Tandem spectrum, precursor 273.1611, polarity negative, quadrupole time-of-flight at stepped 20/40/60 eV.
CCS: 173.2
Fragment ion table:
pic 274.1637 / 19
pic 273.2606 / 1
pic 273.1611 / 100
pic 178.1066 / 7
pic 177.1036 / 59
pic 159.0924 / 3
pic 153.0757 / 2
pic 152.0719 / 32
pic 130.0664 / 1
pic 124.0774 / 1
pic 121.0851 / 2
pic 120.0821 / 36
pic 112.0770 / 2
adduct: [M-H]-
formula: C16H22N2O2
groups: amide; benzene ring
smiles: CCc1ccccc1NC(=O)CNC(=O)C1CCCC1
name: 2-(cyclopentylformamido)-N-(2-ethylphenyl)acetamide
